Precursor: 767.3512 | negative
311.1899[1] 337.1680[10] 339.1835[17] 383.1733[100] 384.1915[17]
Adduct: [2M-H]-
Neutral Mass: 384.1798
Formula: C20H24N4O4
Fragments: 339.1835 C19H23N4O2-; 337.1680 C19H21N4O2-
Groups: carboxylic acid, amide, benzene ring, piperidine, pyrazole
Smiles: C(C)(C)n1ccc(C(=O)Nc2cccc(C(=O)N3CCCCC3C(=O)O)c2)n1
Instrument: Bruker timsTOF Pro 2
Collision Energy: stepped 20/40/60 eV
Ccs: 267.4
